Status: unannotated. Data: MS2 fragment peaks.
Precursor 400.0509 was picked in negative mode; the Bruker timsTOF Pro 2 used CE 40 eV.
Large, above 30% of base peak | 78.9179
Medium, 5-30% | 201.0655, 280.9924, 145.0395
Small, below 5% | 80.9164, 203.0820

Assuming [M+HCOO]-, subtracting the adduct gives 400.0509 - 44.9982 = 355.0527 Da for the neutral.
Allowing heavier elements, C14H18BrN3O3 fits at -1.3 ppm (RDBE 7).
Annotated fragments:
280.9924 C11H10BrN2O2-, loss of C4H9NO3
201.0655 C11H9N2O2-, loss of C4H10BrNO3
145.0395 C8H5N2O-, loss of C7H14BrNO4
78.9179 Br-, loss of C15H19N3O5; bromide
We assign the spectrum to 2-[1-(3-bromopyridine-4-carbonyl)-3-hydroxypiperidin-3-yl]-N-methylacetamide, formula C14H18BrN3O3, SMILES CNC(=O)CC1(O)CCCN(C(=O)c2ccncc2Br)C1.
